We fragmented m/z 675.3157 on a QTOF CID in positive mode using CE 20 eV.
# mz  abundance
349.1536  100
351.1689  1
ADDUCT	[2M+Na]+
FORMULA	C19H22N2O3
